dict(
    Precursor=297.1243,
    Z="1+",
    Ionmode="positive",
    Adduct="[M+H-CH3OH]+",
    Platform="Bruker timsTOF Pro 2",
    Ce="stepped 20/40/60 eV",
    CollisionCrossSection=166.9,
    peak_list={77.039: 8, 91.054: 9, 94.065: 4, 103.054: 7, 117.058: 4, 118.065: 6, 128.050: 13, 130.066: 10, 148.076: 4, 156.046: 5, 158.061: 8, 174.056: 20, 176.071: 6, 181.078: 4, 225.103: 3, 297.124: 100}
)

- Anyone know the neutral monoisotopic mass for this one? 328.1423
- Precursor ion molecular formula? C17H17N2O3+
- Which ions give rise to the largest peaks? 174.056 C10H8NO2+, 130.066 C9H8N+, 128.050 C9H6N+, 91.054 C7H7+, 77.039 C6H5+
- The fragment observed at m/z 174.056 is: C10H8NO2+
- Identify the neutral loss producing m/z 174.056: C7H9NO
- Structurally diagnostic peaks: 91.054 = benzyl/tropylium; 77.039 = phenyl
- Formula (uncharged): C18H20N2O4
- What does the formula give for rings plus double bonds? 10
- What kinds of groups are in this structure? ester, amide, methoxy, benzene ring
- Canonical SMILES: CCc1cccc(C(=O)OC)c1NC(=O)c1noc2c1CCCC2
